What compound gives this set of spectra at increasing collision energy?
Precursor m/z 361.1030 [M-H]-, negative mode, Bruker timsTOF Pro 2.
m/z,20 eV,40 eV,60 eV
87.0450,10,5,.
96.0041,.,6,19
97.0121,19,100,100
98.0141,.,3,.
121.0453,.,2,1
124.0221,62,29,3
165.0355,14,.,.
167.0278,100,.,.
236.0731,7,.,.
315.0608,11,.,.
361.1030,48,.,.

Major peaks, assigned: 315.0608 C16H12FN2O2S-; 167.0278 C7H7N2OS-; 165.0355 C9H6FO2-; 124.0221 C6H6NS-; 96.0041 C5H4S-; 87.0450 C4H7O2-. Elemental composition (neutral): C18H19FN2O3S. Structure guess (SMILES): C(=O)(CC(NC(=O)c1scnc1C1CC1)c1ccc(F)cc1)OCC. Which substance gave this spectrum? ethyl 3-[(4-cyclopropyl-1,3-thiazol-5-yl)formamido]-3-(4-fluorophenyl)propanoate.
